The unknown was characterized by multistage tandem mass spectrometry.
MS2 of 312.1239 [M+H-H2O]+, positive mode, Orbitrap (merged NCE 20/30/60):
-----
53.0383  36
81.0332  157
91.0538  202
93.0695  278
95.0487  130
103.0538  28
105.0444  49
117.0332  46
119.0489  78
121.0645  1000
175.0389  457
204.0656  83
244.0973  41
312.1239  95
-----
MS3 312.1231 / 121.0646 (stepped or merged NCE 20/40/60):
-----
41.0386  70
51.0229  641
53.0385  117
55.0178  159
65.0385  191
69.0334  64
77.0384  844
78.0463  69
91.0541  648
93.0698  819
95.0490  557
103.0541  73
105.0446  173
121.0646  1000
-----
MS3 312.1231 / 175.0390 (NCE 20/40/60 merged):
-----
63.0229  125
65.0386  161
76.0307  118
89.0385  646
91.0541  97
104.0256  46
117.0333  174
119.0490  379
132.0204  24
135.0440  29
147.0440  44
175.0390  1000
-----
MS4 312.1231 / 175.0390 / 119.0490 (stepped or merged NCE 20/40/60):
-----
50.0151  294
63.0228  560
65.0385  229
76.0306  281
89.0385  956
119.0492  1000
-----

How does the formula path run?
C18H18NO4+, minus C10H9NO3 gives C8H9O+
C18H18NO4+, minus C8H11NO gives C10H7O3+, minus C2O2 gives C8H7O+
What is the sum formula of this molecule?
C18H19NO5
Molecular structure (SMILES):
COc1cccc2cc(C(=O)NCC(C)(O)Cc3ccco3)oc12
